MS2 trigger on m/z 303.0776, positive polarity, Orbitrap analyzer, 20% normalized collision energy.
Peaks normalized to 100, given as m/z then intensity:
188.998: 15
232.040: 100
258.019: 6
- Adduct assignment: [M+H]+
- Possible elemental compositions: C12H16Cl2N4O (+0.7 ppm), C11H10N8OS (+1.6 ppm), C12H15ClF4O2 (+2.2 ppm), C11H15F4O3P (+2.7 ppm), C10H12ClFN6O2 (+3.0 ppm); 30 CHNOPSFCl formulas within 5 ppm
- Deduce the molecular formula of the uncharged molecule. C12H16Cl2N4O
- Label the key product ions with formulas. 258.019 C10H10Cl2N3O+; 232.040 C9H12Cl2N3+; 188.998 C7H7Cl2N2+
- Rings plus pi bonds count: 6
- Which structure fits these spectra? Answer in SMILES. CCNC(=O)N1CCN(c2ncc(Cl)cc2Cl)CC1
